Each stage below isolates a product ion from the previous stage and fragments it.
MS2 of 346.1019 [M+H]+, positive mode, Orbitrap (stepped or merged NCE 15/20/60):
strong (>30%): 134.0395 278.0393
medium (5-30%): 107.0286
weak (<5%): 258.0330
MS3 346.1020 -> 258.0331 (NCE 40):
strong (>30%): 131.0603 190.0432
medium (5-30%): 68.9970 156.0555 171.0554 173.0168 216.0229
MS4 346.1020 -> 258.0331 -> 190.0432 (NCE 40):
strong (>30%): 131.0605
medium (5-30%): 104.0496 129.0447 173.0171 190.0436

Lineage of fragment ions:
C17H17FN3O2S+ -(C5H9F)-> C12H8N3O2S+
Formula: C17H16FN3O2S
Smiles: N#Cc1ccc(F)c(CSc2nc(O)cc(=O)n2C2CCCC2)c1
